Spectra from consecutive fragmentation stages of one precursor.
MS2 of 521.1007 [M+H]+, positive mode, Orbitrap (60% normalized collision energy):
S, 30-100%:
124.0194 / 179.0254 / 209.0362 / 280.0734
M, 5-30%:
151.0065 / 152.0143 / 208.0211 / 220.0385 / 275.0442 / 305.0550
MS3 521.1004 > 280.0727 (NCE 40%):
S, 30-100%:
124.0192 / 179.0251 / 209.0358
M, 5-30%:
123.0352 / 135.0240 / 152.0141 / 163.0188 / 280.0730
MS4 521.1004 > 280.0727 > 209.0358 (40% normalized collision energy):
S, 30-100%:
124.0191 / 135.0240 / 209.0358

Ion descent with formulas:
C21H19ClF5N4O4+ -(C9H8ClF4N)-> C12H11FN3O4+
- Elemental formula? C21H18ClF5N4O4
- Structure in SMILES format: CCn1c(CO)nn(-c2cc(OC(C)C(F)(F)F)c(C(=O)Nc3c(F)cccc3Cl)cc2F)c1=O
